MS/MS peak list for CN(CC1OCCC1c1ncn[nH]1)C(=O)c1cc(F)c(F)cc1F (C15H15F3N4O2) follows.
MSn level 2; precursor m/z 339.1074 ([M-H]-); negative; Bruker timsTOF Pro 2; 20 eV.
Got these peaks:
120.0572 11 C6H6N3-
131.0121 21 C6H2F3-
188.0327 14 C8H5F3NO-
196.0324 6
232.0690 5
274.0670 6
289.0911 47 C14H11F2N4O-
301.0916 6
319.1014 31 C15H13F2N4O2-
339.1079 100 C15H14F3N4O2-
